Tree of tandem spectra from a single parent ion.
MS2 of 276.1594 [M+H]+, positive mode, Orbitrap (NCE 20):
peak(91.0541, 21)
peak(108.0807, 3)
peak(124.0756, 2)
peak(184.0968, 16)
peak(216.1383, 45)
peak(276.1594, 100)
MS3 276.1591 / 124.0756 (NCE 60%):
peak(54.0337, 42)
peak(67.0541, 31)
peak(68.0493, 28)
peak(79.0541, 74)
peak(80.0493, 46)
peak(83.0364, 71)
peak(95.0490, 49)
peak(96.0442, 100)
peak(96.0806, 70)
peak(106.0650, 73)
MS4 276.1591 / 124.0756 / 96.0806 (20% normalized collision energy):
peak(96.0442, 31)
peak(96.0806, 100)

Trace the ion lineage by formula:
C16H22NO3+, minus C9H12O2 gives C7H10NO+, minus CO gives C6H10N+
{"formula": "C16H21NO3", "smiles": "COC(=O)C12CCCN1CC(OCc1ccccc1)C2"}
